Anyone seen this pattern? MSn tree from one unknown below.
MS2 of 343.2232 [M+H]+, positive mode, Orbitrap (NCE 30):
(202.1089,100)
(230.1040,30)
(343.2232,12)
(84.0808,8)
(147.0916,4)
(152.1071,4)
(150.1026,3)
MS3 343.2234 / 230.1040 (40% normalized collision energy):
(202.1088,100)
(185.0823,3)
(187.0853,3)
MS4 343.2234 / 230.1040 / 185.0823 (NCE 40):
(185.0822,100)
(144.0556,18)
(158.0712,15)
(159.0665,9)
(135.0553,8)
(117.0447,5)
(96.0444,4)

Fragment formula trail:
C18H27N6O+, minus C7H15N gives C11H12N5O+, minus CH3NO gives C10H9N4+
Q: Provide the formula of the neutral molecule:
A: C18H26N6O
Q: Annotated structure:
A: Cn1cnc2c(N3CCCC3C(=O)NCC3CCCCC3)ncnc21
